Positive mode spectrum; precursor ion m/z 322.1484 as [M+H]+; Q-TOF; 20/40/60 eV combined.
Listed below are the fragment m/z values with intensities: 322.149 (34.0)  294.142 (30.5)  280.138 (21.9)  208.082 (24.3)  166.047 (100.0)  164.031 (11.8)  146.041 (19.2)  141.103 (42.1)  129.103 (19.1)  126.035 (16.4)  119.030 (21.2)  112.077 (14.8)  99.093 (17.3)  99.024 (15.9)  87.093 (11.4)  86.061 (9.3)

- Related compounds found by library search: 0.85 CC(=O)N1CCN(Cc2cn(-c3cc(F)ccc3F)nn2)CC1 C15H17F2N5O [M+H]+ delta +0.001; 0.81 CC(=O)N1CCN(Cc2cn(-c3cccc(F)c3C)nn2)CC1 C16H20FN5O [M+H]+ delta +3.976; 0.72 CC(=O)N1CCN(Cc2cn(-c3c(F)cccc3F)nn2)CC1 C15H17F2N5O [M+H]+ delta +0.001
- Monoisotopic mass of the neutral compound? 321.1401
- Candidate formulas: C15H17F2N5O (+3.1 ppm), C9H19F4N5O3 (-4.0 ppm), C12H24ClN5OS (+6.6 ppm), C9H22ClF2N5O3 (+10.0 ppm); 30 CHNOPSFCl formulas within 10 ppm
- Elemental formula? C15H17F2N5O
- Compound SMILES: CC(=O)N1CCN(Cc2cn(-c3ccc(F)c(F)c3)nn2)CC1
